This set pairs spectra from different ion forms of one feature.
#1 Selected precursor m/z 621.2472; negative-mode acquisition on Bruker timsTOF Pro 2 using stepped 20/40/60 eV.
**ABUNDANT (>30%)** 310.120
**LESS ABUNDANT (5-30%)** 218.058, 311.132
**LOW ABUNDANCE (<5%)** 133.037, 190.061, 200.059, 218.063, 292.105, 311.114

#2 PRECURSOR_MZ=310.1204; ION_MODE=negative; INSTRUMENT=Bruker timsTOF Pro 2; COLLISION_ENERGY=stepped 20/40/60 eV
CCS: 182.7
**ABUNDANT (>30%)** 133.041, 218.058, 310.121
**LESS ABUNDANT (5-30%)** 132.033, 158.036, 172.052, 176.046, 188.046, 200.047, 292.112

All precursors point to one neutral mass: 311.1272 from 621.2472 as [2M-H]-, 311.1277 from 310.1204 as [M-H]-.
Which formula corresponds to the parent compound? C17H17N3O3
Formula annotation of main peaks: from the [2M-H]- precursor, 310.120 C17H16N3O3-, 218.058 C10H8N3O3-, 190.061 C9H8N3O2-
Resolved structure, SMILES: O=C(NCC(O)Cc1ccccc1)c1ccc2[nH]c(=O)[nH]c2c1
